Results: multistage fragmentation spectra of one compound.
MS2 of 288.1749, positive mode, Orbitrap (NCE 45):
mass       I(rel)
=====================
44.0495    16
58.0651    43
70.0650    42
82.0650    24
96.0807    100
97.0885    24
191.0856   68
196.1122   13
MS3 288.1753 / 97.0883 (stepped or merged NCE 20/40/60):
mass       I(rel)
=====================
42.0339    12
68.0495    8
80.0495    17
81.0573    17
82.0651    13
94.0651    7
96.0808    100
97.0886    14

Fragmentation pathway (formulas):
C21H22N+, minus C15H11 gives C6H11N+
Q: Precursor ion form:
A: [M+H]+
Q: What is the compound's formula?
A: C21H21N
Q: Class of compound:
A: Dibenzocycloheptenes
Q: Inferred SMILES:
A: CN1CCC(=C2c3ccccc3C=Cc3ccccc32)CC1
Q: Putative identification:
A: Cyproheptadine
